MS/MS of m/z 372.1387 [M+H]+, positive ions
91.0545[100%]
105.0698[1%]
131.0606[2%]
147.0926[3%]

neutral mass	371.1304
formula	C19H21N3O3S
precursor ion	C19H22N3O3S+
fragments	91.0545 C7H7+
diagnostic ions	91.0545 = benzyl/tropylium
groups	sulfonamide; benzene ring
smiles	CCc1ccc(-c2noc(C(C)NS(=O)(=O)Cc3ccccc3)n2)cc1
name	N-{1-[3-(4-ethylphenyl)-1,2,4-oxadiazol-5-yl]ethyl}-1-phenylmethanesulfonamide
instrument	Bruker timsTOF Pro 2
collision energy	60 eV
ccs	188.1
